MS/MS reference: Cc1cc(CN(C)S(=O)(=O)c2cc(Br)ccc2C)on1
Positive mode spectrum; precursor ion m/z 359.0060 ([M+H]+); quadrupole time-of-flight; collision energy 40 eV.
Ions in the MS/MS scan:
# m/z,Relative intensity
84.0459,33
89.0395,43
90.0472,54
96.0452,71
125.0724,29
168.9652,999
196.9717,66
232.9261,99
Ion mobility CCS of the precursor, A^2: 177.0
